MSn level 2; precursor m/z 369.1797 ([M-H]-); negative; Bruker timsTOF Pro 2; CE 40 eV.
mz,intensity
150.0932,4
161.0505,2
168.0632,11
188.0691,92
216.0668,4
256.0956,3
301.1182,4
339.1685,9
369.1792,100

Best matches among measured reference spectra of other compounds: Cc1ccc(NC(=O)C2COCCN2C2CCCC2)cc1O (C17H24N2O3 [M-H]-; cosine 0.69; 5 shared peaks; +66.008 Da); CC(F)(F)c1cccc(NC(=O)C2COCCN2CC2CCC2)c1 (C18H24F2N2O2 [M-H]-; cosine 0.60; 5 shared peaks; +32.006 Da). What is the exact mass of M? 370.1868. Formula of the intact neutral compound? C19H25F3N2O2. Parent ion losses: CH2O (formaldehyde) to 339.1685. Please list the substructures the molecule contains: amide; tertiary amine; benzene ring; morpholine; trifluoromethyl. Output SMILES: O=C(Nc1cccc(CCC(F)(F)F)c1)C1COCCN1C1CCCC1. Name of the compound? 4-cyclopentyl-N-[3-(3,3,3-trifluoropropyl)phenyl]morpholine-3-carboxamide.
